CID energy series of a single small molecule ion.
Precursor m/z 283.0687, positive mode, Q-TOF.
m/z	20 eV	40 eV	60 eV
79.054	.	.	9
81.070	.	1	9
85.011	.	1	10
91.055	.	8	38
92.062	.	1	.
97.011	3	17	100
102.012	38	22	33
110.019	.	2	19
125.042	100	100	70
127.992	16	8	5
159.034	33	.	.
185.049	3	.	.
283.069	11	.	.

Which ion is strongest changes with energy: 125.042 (C7H9S+) at the low end, 97.011 (C5H5S+) at the high end.
Adduct	[M+H]+
Fragments	159.034 C4H7N4OS+; 127.992 C3H2N3OS+; 125.042 C7H9S+; 110.019 C6H6S+; 102.012 C2H4N3S+; 97.011 C5H5S+
Formula	C11H14N4OS2
Smiles	Cc1ccc(C(C)N(C)C(=O)Nc2nncs2)s1
